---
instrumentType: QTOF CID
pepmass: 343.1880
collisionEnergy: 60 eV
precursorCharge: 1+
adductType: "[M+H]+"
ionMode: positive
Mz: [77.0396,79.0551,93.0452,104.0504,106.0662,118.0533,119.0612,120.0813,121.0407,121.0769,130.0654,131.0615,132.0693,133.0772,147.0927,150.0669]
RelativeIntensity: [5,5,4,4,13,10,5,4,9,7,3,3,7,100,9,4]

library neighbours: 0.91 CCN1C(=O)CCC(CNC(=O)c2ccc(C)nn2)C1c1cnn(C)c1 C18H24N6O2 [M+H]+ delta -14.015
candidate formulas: C17H22N6O2 (+0.9 ppm), C22H24F2O (+3.5 ppm), C13H30N2O6S (-5.1 ppm); 45 CHNOPSFCl formulas within 10 ppm
formula: C17H22N6O2
precursor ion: C17H23N6O2+
smiles: Cc1ccc(C(=O)NCC2CCC(=O)N(C)C2c2cnn(C)c2)nn1
